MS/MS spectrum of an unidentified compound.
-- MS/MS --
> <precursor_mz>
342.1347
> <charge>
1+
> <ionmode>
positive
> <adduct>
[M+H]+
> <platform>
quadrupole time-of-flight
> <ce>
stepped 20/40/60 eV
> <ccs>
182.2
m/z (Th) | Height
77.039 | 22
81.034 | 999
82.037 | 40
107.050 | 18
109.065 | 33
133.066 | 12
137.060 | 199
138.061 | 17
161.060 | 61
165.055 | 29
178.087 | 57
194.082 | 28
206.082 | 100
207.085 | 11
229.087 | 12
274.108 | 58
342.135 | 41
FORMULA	C19H19NO5
SMILES	COc1ccc(OCC(=O)N(Cc2ccco2)Cc2ccco2)cc1
